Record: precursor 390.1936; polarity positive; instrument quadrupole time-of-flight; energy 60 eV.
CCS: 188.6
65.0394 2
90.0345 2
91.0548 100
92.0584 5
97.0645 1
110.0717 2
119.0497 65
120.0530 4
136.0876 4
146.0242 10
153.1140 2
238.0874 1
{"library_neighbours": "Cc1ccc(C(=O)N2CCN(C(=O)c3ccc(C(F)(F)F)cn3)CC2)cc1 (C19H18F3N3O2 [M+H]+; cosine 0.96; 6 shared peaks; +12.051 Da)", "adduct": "[M+H]+", "neutral_mass": "389.1852", "formula": "C22H23N5O2", "fragments": "146.0242 C8H4NO2+, 136.0876 C7H10N3+, 119.0497 C8H7O+, 91.0548 C7H7+", "smiles": "Cc1cccc(C(=O)Nc2ccccc2C(=O)NC2CCc3nc(C)nn3C2)c1"}
